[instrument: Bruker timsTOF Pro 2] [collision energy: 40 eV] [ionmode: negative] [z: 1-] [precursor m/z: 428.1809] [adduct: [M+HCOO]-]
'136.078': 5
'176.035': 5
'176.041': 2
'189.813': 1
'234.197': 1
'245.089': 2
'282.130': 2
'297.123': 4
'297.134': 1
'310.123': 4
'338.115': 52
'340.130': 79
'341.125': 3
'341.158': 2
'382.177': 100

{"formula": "C21H25N3O4", "smiles": "Cc1ccc(NC(=O)c2ccc(OC(C)C)nc2)cc1C(=O)N1CCOCC1", "name": "N-[4-methyl-3-(morpholine-4-carbonyl)phenyl]-6-(propan-2-yloxy)pyridine-3-carboxamide"}
